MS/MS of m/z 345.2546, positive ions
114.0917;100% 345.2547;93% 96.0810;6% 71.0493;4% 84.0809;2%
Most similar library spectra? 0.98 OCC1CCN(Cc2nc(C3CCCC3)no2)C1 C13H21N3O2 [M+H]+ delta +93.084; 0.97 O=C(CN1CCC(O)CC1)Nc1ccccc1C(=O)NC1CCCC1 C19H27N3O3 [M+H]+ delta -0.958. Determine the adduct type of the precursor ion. [M+H]+. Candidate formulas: C21H32N2O2 (+2.7 ppm), C11H30F2N8O2 (+3.9 ppm), C18H36N2O2S (-7.0 ppm), C16H30F2N6 (-7.8 ppm); 14 CHNOPSFCl formulas within 10 ppm. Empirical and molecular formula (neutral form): C21H32N2O2. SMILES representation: CC(C)(C)c1ccc(C2CCCN2C(=O)CN2CCC(CO)C2)cc1. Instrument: Bruker timsTOF Pro 2. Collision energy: 20/40/60 eV combined. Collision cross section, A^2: 192.1.
